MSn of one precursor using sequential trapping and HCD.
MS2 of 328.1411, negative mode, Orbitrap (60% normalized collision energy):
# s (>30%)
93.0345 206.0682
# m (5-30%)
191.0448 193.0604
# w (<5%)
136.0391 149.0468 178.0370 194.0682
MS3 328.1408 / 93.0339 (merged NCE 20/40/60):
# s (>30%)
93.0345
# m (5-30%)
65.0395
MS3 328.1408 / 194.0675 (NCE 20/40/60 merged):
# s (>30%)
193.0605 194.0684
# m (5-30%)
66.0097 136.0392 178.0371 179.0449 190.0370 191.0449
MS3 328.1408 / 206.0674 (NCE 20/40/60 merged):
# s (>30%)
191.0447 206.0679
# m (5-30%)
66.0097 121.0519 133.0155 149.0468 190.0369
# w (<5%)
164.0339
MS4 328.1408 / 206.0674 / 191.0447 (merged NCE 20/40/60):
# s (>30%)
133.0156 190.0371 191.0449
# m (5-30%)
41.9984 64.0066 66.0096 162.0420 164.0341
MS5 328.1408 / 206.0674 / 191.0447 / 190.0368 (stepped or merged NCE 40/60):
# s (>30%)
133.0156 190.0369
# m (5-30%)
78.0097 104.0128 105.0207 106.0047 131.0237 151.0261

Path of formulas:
C16H18N5O3-, minus C10H13N5O2 gives C6H5O-
C16H18N5O3-, minus C9H10O gives C7H8N5O2-
C16H18N5O3-, minus C8H10O gives C8H8N5O2-, minus CH3 gives C7H5N5O2-, minus H gives C7H4N5O2-
Adduct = [M-H]-
Formula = C16H19N5O3
Smiles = Cn1c(=O)c2c(nc(N)n2CCCOc2ccccc2)n(C)c1=O
